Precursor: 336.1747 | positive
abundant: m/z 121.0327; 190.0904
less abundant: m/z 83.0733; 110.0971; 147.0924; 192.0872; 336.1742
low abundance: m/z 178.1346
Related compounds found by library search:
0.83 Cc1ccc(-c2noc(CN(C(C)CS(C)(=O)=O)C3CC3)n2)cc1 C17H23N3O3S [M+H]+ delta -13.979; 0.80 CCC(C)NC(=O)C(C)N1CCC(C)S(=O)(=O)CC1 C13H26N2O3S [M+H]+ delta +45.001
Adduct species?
[M+H]+
Possible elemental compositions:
C15H19F2N7 (+1.3 ppm), C17H25N3O2S (+2.0 ppm), C14H23F6NO (-2.9 ppm), C12H26ClN7S (+4.6 ppm); 36 CHNOPSFCl formulas within 10 ppm
What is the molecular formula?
C17H25N3O2S
Precursor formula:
C17H26N3O2S+
Which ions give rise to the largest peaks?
190.0904 C8H16NO2S+, 147.0924 C9H11N2+, 121.0327 C4H9O2S+, 110.0971 C7H12N+, 83.0733 C5H9N+
Structure, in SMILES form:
CCn1c(C2CCCN2CCCS(C)(=O)=O)nc2ccccc21
Which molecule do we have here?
1-ethyl-2-[1-(3-methanesulfonylpropyl)pyrrolidin-2-yl]-1H-1,3-benzodiazole
MS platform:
Bruker timsTOF Pro 2
CE:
20/40/60 eV combined
Collision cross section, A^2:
175.5
